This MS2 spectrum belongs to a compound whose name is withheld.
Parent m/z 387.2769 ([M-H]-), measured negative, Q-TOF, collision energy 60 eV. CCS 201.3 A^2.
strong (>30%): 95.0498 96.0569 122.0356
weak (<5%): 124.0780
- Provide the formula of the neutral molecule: C22H36N4O2
- Connectivity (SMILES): N(C(=O)CC1CCCCC1)C1CCC(C(=O)Nc2cc(C)n(C(C)C)n2)CC1
